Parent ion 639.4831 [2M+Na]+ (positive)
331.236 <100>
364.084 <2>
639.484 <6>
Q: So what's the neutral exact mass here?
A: 308.2464
Q: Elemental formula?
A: C18H32N2O2
Q: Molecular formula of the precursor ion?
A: C36H64N4NaO4+
Q: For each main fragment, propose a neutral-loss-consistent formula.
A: 331.236 C18H32N2NaO2+
Q: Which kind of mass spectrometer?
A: Bruker timsTOF Pro 2
Q: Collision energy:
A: 20 eV
Q: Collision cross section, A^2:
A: 247.1
